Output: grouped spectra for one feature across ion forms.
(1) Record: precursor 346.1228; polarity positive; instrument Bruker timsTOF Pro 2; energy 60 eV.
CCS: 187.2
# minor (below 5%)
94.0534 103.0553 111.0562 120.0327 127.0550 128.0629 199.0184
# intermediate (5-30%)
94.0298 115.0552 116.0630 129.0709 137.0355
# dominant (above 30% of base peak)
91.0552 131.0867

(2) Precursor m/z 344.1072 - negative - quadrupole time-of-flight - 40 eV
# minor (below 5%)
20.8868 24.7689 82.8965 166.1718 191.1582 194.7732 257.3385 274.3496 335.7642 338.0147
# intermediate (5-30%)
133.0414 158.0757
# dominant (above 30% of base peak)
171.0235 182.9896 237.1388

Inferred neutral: 345.1155 from 346.1228 as [M+H]+; 345.1145 from 344.1072 as [M-H]-
{"formula": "C17H19N3O3S", "fragments": "from the [M+H]+ precursor, 131.0867 C10H11+, 129.0709 C10H9+, 116.0630 C9H8+, 115.0552 C9H7+, 91.0552 C7H7+", "smiles": "c12ccccc1CN(C(=O)Nc1cc(S(C)(=O)=O)ccn1)C2CC"}
